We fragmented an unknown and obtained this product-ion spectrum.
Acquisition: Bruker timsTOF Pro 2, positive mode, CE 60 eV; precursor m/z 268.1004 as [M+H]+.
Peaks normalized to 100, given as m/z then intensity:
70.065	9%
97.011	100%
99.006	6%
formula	C13H17NO3S
smiles	O=C(Cc1ccsc1)N(CC(C)C(=O)O)C1CC1
